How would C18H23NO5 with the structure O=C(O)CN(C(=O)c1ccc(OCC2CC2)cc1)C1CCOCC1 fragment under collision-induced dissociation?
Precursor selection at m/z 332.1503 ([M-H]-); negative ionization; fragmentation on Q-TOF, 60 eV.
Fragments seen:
peaks = [(92.0274,100,"C6H4O-"),(93.0350,22,"C6H5O-"),(118.0308,20,"C7H4NO-"),(121.0300,15,"C7H5O2-"),(132.0575,10,"C9H8O-"),(146.0250,34,"C8H4NO2-"),(148.0406,43,"C8H6NO2-"),(204.1030,8,"C12H14NO2-")]
